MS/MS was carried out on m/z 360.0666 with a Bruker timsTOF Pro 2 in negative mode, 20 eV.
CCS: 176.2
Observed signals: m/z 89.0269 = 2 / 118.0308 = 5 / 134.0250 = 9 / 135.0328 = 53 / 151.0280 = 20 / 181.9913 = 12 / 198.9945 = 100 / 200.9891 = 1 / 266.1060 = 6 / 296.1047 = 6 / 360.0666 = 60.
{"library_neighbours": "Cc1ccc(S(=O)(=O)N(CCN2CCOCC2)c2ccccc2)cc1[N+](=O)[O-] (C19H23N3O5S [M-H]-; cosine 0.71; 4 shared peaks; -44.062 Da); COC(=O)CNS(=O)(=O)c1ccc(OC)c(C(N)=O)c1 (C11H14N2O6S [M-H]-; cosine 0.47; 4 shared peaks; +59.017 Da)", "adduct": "[M-H]-", "neutral_mass": "361.0732", "formula": "C16H15N3O5S", "fragments": "198.9945 C7H5NO4S-, 181.9913 C7H4NO3S-, 135.0328 C7H5NO2-", "groups": "amide; aniline nitrogen; nitro; sulfonamide; benzene ring", "smiles": "Cc1ccc(S(=O)(=O)N2c3ccccc3CC2C(N)=O)cc1[N+](=O)[O-]", "name": "(2S)-1-(4-methyl-3-nitrobenzenesulfonyl)-2,3-dihydro-1H-indole-2-carboxamide"}
